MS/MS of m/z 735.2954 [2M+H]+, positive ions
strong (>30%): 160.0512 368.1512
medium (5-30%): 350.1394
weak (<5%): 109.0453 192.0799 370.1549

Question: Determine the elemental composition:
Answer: C19H18FN5O2
Question: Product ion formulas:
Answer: 368.1512 C19H19FN5O2+
Question: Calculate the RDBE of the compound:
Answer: 13
Question: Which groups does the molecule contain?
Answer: amide, lactam, benzene ring, pyridine, imidazole, aryl fluoride
Question: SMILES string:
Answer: Cn1cnc2cc(C(=O)NC3CCN(Cc4ccc(F)cc4)C3=O)cnc21
Question: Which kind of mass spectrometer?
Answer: Bruker timsTOF Pro 2
Question: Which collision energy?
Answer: stepped 20/40/60 eV
Question: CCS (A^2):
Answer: 253.1
